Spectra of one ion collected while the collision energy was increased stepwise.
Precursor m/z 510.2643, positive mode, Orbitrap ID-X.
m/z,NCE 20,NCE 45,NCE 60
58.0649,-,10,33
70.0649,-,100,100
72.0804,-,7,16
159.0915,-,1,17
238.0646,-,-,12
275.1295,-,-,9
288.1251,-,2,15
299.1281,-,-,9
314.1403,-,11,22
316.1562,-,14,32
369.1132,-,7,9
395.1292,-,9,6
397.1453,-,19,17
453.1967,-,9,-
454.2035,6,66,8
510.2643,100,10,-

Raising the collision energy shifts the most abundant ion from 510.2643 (C26H36N7O2S+) to 70.0649 (C4H8N+).
ADDUCT: [M+H]+
FRAGMENTS: 454.2035 C22H28N7O2S+; 397.1453 C19H21N6O2S+; 316.1562 C19H18N5+; 314.1403 C19H16N5+; 288.1251 C17H14N5+; 159.0915 C10H11N2+; 72.0804 C4H10N+; 70.0649 C4H8N+
FORMULA: C26H35N7O2S
SMILES: Cc1cnc(Nc2ccc(N3CCN(C)CC3)cc2)nc1Nc1cccc(S(=O)(=O)NC(C)(C)C)c1
